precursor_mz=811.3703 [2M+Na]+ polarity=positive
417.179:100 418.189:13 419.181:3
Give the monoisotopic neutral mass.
394.1893
What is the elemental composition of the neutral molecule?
C23H26N2O4
Fragment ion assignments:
417.179 C23H26N2NaO4+
Total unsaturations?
12
Instrument:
Bruker timsTOF Pro 2
CE:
20 eV
Collision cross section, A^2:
286.5
